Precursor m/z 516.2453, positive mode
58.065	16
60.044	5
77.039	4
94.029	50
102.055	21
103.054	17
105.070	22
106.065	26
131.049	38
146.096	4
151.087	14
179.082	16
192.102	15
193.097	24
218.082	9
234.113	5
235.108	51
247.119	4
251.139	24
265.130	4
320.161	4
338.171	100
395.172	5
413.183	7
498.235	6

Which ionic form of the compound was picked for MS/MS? [M+H]+
Formula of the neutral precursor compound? C25H33N5O7
What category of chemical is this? Hybrid peptides
Propose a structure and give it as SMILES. CCC(NC(=O)CC(NC(=O)C(CO)NC(=O)C(CC)NC(=O)c1ccc[nH]1)c1ccccc1)C(=O)O
Title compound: Asterinin D
Organism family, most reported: Asteraceae
Which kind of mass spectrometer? Orbitrap ID-X, MSn scans merged into one pseudo-MS2
Collision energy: merged NCE 15/20/40/60
